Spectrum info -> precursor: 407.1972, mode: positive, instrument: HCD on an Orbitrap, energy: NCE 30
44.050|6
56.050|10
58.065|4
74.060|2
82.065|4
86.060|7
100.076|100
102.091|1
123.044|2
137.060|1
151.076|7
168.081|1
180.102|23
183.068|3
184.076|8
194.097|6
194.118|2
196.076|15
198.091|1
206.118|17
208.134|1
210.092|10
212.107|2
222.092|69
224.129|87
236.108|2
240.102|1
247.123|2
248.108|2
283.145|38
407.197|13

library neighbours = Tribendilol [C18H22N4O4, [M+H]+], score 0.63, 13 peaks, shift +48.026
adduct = [M+H]+
formula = C24H26N2O4
precursor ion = C24H27N2O4+
name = carvedilol
smiles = c1ccc2[nH]c3ccccc3c2c1OCC(O)CNCCOc1ccccc1OC
